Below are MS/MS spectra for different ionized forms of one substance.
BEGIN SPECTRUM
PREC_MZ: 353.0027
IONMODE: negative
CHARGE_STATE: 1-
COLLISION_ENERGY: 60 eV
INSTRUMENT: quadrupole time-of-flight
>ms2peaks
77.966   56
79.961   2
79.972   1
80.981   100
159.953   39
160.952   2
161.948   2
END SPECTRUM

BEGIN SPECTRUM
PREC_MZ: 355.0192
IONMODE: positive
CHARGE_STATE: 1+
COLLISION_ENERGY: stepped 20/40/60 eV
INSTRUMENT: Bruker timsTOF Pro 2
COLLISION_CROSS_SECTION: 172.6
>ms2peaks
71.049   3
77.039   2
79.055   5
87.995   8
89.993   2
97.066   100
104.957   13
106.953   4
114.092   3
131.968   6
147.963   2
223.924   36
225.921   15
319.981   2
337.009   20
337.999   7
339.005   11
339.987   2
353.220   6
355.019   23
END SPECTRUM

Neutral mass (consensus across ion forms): 354.0100 from 353.0027 as [M-H]-; 354.0119 from 355.0192 as [M+H]+
Neutral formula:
C11H15ClN2O5S2
Exercise: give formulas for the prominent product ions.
from the [M-H]- precursor, 159.953 C4H2NO2S2-, 80.981 C4HS-, 77.966 NO2S-
Putative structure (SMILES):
NS(=O)(=O)c1sc(Cl)cc1C(=O)NCC(O)C1CCCO1
